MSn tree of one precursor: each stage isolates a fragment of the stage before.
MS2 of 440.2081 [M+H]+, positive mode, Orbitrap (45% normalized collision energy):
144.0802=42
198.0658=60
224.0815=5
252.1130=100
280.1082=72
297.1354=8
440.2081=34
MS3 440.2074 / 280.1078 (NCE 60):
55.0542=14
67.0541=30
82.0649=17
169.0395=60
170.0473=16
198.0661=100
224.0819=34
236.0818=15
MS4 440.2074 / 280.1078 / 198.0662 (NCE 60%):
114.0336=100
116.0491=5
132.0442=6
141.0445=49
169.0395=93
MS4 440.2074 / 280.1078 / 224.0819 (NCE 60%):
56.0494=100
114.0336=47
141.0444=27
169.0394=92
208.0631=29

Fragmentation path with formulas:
C26H26N5O2+, minus C10H12N2 gives C16H14N3O2+, minus C5H6O gives C11H8N3O+
C26H26N5O2+, minus C10H12N2 gives C16H14N3O2+, minus C3H4O gives C13H10N3O+
From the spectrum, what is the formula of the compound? C26H25N5O2
Can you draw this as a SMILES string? c1ccc2c(CCNC(=O)C3CCN(c4ncnc5c4oc4ccccc45)CC3)c[nH]c2c1
